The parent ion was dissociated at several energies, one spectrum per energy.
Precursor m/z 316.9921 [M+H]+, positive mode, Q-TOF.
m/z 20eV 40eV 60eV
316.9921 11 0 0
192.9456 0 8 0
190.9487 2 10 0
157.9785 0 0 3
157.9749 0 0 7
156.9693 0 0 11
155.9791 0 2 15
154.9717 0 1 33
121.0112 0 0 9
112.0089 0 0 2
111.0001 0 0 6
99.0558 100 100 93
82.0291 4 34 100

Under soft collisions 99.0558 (C4H7N2O+) leads; under hard collisions 82.0291 (C4H4NO+) leads.
fragments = 190.9487 C7H5Cl2S+; 155.9791 C7H5ClS+; 154.9717 C7H4ClS+; 99.0558 C4H7N2O+; 82.0291 C4H4NO+
formula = C12H10Cl2N2O2S
smiles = Cc1cc(NC(=O)CSc2c(Cl)cccc2Cl)on1
name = 2-[(2,6-dichlorophenyl)sulfanyl]-N-(3-methyl-1,2-oxazol-5-yl)acetamide
